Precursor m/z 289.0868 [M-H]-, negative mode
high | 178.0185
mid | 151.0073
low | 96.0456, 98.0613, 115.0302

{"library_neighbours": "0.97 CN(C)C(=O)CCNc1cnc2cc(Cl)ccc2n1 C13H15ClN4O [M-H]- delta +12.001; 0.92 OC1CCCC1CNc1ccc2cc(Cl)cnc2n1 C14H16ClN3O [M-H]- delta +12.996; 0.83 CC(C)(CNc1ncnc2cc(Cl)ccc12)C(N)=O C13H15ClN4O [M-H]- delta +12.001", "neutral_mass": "290.0934", "candidate_formulas": "C10H16FN4O3P (-1.1 ppm), C14H15ClN4O (+2.2 ppm), C9H20F2N2O2S2 (+2.2 ppm), C13H15N4O2P (+2.8 ppm), C10H19N4O2PS (-8.8 ppm); 49 CHNOPSFCl formulas within 10 ppm", "formula": "C14H15ClN4O", "fragments": "178.0185 C8H5ClN3-; 98.0613 C5H8NO-", "smiles": "O=C1NCCCC1CNc1cnc2cc(Cl)ccc2n1", "instrument": "Bruker timsTOF Pro 2", "collision_energy": "stepped 20/40/60 eV", "ccs": "168.0"}
